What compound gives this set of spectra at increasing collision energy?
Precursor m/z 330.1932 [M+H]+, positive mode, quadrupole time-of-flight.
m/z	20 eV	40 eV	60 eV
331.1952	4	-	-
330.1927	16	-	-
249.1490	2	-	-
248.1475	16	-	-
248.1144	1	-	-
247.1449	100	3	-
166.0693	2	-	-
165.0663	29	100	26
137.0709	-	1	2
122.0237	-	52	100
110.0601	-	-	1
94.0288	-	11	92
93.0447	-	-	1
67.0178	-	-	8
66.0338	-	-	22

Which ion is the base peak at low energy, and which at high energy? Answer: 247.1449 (C14H19N2O2+) and 122.0237 (C6H4NO2+), respectively.
FRAGMENTS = 247.1449 C14H19N2O2+, 165.0663 C8H9N2O2+, 122.0237 C6H4NO2+, 94.0288 C5H4NO+, 66.0338 C4H4N+
FORMULA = C17H23N5O2
SMILES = Cc1nncn1CCNC(=O)c1ccnc(OC2CCCCC2)c1
